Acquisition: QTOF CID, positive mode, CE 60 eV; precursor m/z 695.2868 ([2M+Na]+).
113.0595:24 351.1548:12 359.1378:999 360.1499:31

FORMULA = C17H21FN2O4
RDBE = 8
SMILES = COCCN1CC(C(=O)N2CCOc3c(F)cccc3C2)CC1=O
